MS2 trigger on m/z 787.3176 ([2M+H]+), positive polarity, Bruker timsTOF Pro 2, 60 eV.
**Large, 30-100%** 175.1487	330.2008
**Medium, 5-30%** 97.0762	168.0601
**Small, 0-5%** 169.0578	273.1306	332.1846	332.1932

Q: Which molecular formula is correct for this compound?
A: C19H27N3O2S2
Q: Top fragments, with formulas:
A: 175.1487 C13H19+
Q: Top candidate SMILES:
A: Cc1cc(C(C)(C)C)cc(C)c1CS(=O)(=O)c1nnc(N2CCCC2)s1
